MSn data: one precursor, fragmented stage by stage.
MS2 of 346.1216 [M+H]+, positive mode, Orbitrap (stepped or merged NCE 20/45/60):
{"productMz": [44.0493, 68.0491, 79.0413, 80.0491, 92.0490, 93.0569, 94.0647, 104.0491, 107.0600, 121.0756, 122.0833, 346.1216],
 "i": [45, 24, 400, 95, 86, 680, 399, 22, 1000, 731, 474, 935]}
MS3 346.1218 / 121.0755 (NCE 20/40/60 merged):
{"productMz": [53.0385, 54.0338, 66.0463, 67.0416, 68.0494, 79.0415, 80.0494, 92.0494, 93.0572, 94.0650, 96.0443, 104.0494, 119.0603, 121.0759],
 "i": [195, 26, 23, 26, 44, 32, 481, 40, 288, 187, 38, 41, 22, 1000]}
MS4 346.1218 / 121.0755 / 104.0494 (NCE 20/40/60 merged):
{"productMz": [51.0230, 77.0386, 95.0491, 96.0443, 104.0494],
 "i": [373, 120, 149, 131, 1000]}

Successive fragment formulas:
C17H20N3O3S+, minus C10H11NO3S gives C7H9N2+, minus H3N gives C7H6N+
Predicted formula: C17H19N3O3S. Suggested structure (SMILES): c12ccc(S(=O)(=O)N(C)Cc3cccnc3)cc1CCCC(=O)N2.
